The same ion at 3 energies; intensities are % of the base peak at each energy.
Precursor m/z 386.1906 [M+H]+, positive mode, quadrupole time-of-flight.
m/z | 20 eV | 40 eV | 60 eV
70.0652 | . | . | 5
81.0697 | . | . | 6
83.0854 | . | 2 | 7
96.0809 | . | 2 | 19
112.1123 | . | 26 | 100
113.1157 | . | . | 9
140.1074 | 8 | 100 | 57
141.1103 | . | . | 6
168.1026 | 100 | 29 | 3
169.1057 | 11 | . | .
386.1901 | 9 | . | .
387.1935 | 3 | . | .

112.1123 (C7H14N+) becomes the base peak at high energy, while 168.1026 (C9H14NO2+) holds that role at low energy.
Q: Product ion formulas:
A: 168.1026 C9H14NO2+; 140.1074 C8H14NO+; 112.1123 C7H14N+; 96.0809 C6H10N+
Q: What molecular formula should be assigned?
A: C21H27N3O2S
Q: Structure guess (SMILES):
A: s1cc(-c2ccc(CCNC(=O)CN3CCCCCCC3=O)cc2)nc1C
